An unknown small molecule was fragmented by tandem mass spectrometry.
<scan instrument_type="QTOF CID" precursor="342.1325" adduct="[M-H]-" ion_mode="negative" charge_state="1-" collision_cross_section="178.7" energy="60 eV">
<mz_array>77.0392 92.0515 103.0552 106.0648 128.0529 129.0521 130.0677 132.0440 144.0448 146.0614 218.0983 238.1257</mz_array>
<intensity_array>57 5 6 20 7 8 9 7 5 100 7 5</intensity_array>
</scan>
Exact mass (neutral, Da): 343.1395
Ion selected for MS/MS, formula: C17H19F3NO3-
Note: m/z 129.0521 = C7H7F2-
Which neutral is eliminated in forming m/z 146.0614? C8H11F3O2
Neutral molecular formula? C17H20F3NO3
In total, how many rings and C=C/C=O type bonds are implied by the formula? 7
Structure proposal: O=C(CCc1ccc(C(=O)O)cc1)NC1CCCCC1C(F)(F)F
Annotated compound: 4-(2-{[2-(trifluoromethyl)cyclohexyl]carbamoyl}ethyl)benzoic acid
